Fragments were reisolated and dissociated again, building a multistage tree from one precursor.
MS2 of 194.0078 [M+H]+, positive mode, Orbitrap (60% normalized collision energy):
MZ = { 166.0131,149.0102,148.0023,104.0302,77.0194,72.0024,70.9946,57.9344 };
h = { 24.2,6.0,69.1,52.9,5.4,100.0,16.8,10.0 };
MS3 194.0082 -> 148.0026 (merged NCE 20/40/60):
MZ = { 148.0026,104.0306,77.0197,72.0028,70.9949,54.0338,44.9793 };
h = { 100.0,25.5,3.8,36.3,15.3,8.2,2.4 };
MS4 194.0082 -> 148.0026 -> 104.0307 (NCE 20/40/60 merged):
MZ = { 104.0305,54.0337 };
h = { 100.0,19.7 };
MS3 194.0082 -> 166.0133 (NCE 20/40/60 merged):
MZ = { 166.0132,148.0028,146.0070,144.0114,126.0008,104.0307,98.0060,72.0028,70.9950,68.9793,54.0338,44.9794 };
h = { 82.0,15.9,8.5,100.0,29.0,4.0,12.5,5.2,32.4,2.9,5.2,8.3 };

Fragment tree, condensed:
C6H6F2NO2S+ -(CH2O2)-> C5H4F2NS+ -(CS)-> C4H4F2N+
C6H6F2NO2S+ -(CO)-> C5H6F2NOS+
1. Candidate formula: C6H5F2NO2S
2. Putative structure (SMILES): Cc1csc(C(F)(F)C(=O)O)n1
3. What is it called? 2,2-difluoro-2-(4-methyl-1,3-thiazol-2-yl)acetic acid
